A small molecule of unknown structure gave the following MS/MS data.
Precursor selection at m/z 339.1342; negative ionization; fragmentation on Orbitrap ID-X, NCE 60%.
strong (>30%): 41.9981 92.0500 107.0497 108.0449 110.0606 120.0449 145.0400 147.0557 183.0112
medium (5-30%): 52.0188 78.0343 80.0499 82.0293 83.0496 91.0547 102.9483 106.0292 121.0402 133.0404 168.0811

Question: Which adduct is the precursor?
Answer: [M-H]-
Question: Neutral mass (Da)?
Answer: 340.1423
Question: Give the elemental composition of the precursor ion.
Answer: C19H19N2O4-
Question: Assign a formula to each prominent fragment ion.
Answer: 147.0557 C8H7N2O-, 145.0400 C8H5N2O-, 120.0449 C7H6NO-, 110.0606 C6H8NO-, 108.0449 C6H6NO-, 107.0497 C7H7O-, 92.0500 C6H6N-, 41.9981 CNO-
Question: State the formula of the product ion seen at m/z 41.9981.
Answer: CNO-
Question: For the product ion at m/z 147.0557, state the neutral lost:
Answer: C11H12O3
Question: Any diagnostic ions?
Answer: 41.9981 = cyanate
Question: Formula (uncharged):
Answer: C19H20N2O4
Question: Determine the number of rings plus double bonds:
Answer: 11
Question: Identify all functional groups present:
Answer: carboxylic acid; amide; benzene ring; pyridine; pyrrolidine
Question: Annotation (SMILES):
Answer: O=C(O)c1cncc(C(=O)N2CCC(COCc3ccccc3)C2)c1
